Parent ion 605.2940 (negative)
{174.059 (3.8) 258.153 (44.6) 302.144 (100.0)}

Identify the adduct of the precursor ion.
[2M-H]-
Candidate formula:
C14H25NO4S
Major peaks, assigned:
302.144 C14H24NO4S-; 258.153 C13H24NO2S-; 174.059 C7H12NO2S-
Translate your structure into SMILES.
CC(C)(C)CCS(=O)(=O)N1CCC2(C(=O)O)CCCC12
MS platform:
Bruker timsTOF Pro 2
Which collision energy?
stepped 20/40/60 eV
CCS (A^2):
239.0
